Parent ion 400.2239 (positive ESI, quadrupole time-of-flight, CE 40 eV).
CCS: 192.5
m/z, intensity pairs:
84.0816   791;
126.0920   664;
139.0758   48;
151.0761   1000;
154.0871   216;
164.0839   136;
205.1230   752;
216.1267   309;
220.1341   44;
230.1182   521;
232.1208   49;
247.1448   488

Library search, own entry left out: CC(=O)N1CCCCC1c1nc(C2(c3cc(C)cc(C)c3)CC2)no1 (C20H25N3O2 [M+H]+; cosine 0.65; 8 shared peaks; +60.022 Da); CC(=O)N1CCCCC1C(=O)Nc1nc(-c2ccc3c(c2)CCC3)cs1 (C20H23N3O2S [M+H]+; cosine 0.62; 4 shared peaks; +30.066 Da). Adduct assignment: [M+H]+. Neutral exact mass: 399.2158. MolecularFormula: C22H29N3O4. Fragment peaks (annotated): 247.1448 C14H19N2O2+, 205.1230 C13H17O2+, 151.0761 C9H11O2+, 126.0920 C7H12NO+, 84.0816 C5H10N+. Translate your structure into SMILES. C1CCCC1(c1ccc(OC)c(OC)c1)c1noc(C2CCCCN2C(C)=O)n1.
